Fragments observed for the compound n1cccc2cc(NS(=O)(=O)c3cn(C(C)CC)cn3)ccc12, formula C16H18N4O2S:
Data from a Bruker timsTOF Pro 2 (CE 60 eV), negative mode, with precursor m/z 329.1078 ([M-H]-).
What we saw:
65.014:27 C3HN2-
122.086:16
123.093:15 C7H11N2-
141.043:18
141.046:70
141.050:24
166.043:13 C7H8N3S-
207.067:100
